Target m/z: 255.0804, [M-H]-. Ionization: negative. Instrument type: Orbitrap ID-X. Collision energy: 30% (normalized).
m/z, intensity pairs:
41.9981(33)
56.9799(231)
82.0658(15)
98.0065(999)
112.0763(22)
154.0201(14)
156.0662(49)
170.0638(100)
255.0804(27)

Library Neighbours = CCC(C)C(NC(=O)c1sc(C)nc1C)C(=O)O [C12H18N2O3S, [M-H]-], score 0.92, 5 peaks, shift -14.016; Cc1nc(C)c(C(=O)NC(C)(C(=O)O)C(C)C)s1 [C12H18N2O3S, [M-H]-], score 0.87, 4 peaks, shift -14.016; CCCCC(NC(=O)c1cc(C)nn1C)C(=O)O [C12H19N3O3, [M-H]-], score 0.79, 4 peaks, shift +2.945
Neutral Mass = 256.0882
Formula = C11H16N2O3S
Fragments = 156.0662 C7H10NO3-; 98.0065 C4H4NS-; 41.9981 CNO-
Smiles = Cc1ncc(C(=O)NC(CC(C)C)C(=O)O)s1
